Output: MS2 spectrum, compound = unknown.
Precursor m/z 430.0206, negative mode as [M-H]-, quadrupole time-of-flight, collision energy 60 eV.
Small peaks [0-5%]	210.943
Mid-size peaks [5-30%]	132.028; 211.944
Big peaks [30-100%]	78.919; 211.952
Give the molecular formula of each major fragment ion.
211.952 C8H4BrFN-; 78.919 Br-
Mass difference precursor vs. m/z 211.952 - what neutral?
C11H10N2O3
Formula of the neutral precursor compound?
C19H15BrFN3O3
What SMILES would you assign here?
c1(C(=O)NCc2cccc(N3CCOC3=O)c2)cc2c(F)cc(Br)cc2[nH]1
